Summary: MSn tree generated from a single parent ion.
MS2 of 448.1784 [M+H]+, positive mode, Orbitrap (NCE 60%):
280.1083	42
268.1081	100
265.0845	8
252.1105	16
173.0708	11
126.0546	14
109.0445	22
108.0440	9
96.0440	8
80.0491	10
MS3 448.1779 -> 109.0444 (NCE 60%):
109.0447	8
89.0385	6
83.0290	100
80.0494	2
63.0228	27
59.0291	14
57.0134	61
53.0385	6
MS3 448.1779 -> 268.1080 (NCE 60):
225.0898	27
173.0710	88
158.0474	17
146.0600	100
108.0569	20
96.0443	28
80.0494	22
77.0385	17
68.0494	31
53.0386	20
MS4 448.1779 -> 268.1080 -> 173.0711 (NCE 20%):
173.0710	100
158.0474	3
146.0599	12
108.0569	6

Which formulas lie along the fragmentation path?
C24H23FN5O3+ -(C17H17N5O3)-> C7H6F+
C24H23FN5O3+ -(C9H9FN2O)-> C15H14N3O2+ -(C5H5NO)-> C10H9N2O+
FORMULA	C24H22FN5O3
SMILES	n1c2c(c(=O)n3[nH]c(-c4ccc(OC)cc4)cc13)CN(C(=O)NCc1cccc(F)c1)CC2
